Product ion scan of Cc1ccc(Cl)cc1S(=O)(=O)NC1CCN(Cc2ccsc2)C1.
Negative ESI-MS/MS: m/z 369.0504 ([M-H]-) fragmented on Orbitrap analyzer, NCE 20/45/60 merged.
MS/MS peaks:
tall [>30%]: 188.9768; 369.0479 | medium [5-30%]: 63.9617; 64.9696; 125.0153; 140.0263; 203.9880
